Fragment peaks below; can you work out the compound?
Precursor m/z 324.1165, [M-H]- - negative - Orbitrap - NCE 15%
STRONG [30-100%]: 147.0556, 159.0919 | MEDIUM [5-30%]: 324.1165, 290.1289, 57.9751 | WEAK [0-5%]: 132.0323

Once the [M-H]- adduct is accounted for, M = 324.1165 + 1.0073 = 325.1238 Da.
Formula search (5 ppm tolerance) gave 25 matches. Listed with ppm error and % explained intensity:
C15H17F2N3O3 -0.1 ppm, 89%
C8H17F2N9OS -2.2 ppm, 100%
C10H15N9O4 -2.8 ppm, 89%
C18H19N3OS -3.4 ppm, 100%
Tied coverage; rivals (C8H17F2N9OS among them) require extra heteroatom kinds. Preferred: C18H19N3OS, -3.4 ppm, RDBE 11.
Assigned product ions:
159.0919 C10H11N2-, loss of C8H7NOS
57.9751 CNS-, loss of C17H18N2O
With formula C18H19N3OS, the structure that explains the spectrum is COc1ccc(NC(=S)NCCc2c[nH]c3ccccc23)cc1.
Remember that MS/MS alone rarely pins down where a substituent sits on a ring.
